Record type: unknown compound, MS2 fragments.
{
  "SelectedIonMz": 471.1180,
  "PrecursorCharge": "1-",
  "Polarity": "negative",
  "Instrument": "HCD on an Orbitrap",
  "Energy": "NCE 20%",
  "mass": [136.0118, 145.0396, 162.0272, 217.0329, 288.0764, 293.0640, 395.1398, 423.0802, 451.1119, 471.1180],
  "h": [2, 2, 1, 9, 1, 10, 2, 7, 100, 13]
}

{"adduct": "[M-H]-", "neutral_mass": "472.1271", "formula": "C22H16F4N6O2", "groups": "amide; benzene ring; trifluoromethyl; aryl fluoride", "smiles": "c1(Cc2n[nH]c(=O)c3ccccc23)ccc(F)c(C(=O)N2CCn3nc(C(F)(F)F)nc3C2)c1", "name": "Fluzoparib"}
